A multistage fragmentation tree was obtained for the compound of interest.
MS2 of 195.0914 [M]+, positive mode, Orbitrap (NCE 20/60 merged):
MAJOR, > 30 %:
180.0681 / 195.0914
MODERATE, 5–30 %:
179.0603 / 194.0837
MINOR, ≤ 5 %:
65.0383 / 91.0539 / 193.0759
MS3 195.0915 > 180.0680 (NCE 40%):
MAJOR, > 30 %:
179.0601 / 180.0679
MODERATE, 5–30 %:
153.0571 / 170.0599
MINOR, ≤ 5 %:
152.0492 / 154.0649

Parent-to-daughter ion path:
C13H11N2+ -(CH3)-> C12H8N2+
Formula: C13H11N2+
Smiles: C[n+]1c2ccccc2nc2ccccc21
Name: 5-methylphenazin-5-ium
